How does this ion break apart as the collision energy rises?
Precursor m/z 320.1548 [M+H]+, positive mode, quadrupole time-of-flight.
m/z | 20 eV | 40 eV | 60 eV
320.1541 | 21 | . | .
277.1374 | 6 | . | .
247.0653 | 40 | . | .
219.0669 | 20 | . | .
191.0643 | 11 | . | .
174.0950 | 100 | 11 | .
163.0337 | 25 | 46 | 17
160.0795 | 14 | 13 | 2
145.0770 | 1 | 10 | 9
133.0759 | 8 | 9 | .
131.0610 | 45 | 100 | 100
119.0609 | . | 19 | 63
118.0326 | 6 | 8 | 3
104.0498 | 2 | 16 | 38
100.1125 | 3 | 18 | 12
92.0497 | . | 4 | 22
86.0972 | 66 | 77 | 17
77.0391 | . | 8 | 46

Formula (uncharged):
C15H21N5OS
What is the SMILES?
CC(C)CNC(=O)C(C)SCc1nnnn1-c1ccccc1
Title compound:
N-(2-methylpropyl)-2-{[(1-phenyl-1H-1,2,3,4-tetrazol-5-yl)methyl]sulfanyl}propanamide
